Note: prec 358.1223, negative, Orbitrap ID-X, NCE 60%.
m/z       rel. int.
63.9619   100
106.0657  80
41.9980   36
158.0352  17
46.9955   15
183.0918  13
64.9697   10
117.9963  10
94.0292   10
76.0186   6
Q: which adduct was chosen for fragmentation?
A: [M-H]-
Q: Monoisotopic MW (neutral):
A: 359.1304
Q: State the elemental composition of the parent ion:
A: C18H20N3O3S-
Q: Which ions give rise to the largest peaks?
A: 183.0918 C12H11N2-; 117.9963 C3H4NO2S-; 106.0657 C7H8N-; 76.0186 C5H2N-; 64.9697 HO2S-; 63.9619 O2S-; 46.9955 CH3S-; 41.9980 CNO-
Q: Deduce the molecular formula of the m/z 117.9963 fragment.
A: C3H4NO2S-
Q: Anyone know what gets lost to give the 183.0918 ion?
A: C6H9NO3S
Q: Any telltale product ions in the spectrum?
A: 41.9980 = cyanate
Q: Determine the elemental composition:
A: C18H21N3O3S
Q: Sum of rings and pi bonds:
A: 10
Q: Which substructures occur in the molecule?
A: amide, sulfone, aniline nitrogen, benzene ring, pyridine
Q: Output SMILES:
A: C1CS(=O)(=O)CCC1NC(=O)c1ccc(N(C)c2ccccc2)nc1
